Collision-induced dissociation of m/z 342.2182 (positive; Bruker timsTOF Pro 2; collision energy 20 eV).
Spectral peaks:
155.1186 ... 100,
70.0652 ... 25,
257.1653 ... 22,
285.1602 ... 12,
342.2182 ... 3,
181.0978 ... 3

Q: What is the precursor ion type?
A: [M+H]+
Q: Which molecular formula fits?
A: C20H27N3O2
Q: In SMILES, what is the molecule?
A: O=C(NC1CC1)C1CCCN1C(=O)NCCC1Cc2ccccc2C1
